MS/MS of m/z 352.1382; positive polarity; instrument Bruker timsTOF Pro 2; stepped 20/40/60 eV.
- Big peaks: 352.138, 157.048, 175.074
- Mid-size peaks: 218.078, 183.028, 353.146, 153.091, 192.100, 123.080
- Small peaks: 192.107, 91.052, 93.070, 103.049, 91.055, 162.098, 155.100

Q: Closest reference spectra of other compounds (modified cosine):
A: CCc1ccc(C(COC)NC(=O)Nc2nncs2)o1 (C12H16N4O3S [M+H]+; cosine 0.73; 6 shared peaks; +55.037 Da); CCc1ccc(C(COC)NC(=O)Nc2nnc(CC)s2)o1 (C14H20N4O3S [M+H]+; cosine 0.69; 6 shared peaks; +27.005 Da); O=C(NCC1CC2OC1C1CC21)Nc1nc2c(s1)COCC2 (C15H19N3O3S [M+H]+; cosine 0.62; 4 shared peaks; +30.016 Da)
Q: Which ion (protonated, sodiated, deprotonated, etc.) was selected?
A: [M+Na]+
Q: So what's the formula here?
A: C16H19N5O3
Q: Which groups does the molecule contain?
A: methoxy, urea, pyridine, furan
Q: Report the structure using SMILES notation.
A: CCc1ccc(C(COC)NC(=O)Nc2nnc3ccccn23)o1
Q: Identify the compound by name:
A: 3-[1-(5-ethylfuran-2-yl)-2-methoxyethyl]-1-{[1,2,4]triazolo[4,3-a]pyridin-3-yl}urea
